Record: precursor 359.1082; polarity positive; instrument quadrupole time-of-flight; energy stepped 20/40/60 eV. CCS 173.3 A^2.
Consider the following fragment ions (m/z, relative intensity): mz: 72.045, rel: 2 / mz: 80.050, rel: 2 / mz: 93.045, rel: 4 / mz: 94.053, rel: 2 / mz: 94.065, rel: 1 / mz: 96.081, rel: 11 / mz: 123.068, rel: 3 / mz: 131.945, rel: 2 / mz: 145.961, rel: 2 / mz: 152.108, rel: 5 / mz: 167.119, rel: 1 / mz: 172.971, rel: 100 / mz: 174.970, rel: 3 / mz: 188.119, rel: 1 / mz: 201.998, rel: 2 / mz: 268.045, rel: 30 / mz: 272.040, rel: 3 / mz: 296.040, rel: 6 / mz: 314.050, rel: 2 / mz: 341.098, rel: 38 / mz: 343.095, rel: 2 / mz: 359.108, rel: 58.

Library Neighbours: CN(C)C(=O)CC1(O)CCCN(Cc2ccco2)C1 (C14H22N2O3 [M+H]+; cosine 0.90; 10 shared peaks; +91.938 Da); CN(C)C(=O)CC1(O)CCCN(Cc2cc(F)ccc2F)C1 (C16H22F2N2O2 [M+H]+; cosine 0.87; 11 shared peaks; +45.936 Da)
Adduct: [M+H]+
Formula: C14H23BrN4O2
Precursor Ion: C14H24BrN4O2+
Fragments: 341.098 C14H22BrN4O+; 268.045 C11H15BrN3+; 172.971 C5H6BrN2+
Smiles: CN(C)C(=O)CC1(O)CCCN(Cc2nn(C)cc2Br)C1
